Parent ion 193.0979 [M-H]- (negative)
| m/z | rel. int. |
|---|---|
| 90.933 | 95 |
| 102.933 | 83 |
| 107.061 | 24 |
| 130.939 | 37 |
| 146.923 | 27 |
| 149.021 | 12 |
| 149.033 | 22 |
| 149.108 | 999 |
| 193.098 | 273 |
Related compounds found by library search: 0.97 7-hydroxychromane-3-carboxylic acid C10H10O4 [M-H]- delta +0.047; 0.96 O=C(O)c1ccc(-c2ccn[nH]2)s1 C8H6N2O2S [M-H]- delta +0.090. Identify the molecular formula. C10H14N2O2. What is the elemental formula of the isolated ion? C10H13N2O2-. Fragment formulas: 149.108 C9H13N2-. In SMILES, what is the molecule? Cc1cn2c(n1)C(C)CC(C(=O)O)C2. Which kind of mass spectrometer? Orbitrap ID-X. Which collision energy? NCE 20%.
